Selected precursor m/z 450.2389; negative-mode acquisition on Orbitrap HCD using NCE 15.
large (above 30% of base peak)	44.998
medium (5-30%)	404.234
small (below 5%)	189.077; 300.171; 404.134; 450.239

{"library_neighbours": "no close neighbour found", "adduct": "[M+HCOO]-", "formula": "C25H31N3O2", "rdbe": "12", "groups": "amide, lactam, tertiary amine, benzene ring, piperidine", "smiles": "O=C(NC1CCN(Cc2ccccc2)CC1)C1CC(=O)N(CCc2ccccc2)C1", "name": "N-(1-BENZYLPIPERIDIN-4-YL)-5-OXO-1-(2-PHENYLETHYL)PYRROLIDINE-3-CARBOXAMIDE"}
